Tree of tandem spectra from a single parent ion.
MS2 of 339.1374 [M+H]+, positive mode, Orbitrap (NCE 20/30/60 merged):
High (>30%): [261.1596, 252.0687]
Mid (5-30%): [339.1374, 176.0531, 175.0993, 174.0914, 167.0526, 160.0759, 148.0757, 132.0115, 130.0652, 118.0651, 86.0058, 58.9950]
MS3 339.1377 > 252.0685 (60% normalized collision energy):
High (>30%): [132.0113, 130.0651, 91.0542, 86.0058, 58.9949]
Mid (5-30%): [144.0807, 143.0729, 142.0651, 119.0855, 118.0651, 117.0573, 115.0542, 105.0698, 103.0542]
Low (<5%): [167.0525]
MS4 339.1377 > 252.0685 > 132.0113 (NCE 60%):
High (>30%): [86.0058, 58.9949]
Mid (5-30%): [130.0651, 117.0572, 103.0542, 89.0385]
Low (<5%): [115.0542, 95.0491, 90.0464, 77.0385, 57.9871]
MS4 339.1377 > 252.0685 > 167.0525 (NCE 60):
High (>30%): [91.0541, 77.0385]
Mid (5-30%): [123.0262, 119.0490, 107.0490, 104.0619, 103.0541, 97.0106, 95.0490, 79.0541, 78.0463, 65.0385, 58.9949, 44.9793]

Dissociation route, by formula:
C16H23N2O4S+ -(C4H9NO)-> C12H14NO3S+ -(C8H8O)-> C4H6NO2S+
C16H23N2O4S+ -(C4H9NO)-> C12H14NO3S+ -(C3H3NO2)-> C9H11OS+
- What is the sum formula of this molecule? C16H22N2O4S
- Proposed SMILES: COc1ccc(C2NC(C(=O)O)CS2)cc1CN1CCOCC1
